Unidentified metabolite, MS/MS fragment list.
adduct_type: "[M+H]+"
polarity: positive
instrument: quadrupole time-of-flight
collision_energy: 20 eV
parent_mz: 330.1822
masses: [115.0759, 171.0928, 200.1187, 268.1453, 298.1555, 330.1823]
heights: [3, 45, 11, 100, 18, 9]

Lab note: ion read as [M+H]+, so M = 330.1822 - 1.0073 = 329.1749 Da.
Candidate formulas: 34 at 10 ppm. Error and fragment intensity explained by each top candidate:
C16H28NO4P -2.0 ppm, 100%
C17H28ClNO3 -2.6 ppm, 100%
C9H25FN7O3P +2.6 ppm, 100%
C18H23N3O3 +3.0 ppm, 100%
C10H27N5O5S +5.0 ppm, 100%
Coverage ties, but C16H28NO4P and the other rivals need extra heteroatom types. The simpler C18H23N3O3 is right (+3.0 ppm; RDBE 9).
Breaking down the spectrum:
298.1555 C17H20N3O2+, loss of methanol (CH4O)
268.1453 C16H18N3O+, loss of C2H6O2
200.1187 C12H14N3+, loss of C6H10O3
171.0928 C11H11N2+, loss of C7H13NO3
Suggested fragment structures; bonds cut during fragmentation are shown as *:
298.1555 *C1(C(=O)NCc2cccc(-c3cnn(C)c3)c2)CCOCC1
171.0928 *Cc1cccc(-c2cnn(C)c2)c1
The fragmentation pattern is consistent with COC1(C(=O)NCc2cccc(-c3cnn(C)c3)c2)CCOCC1, formula C18H23N3O3.
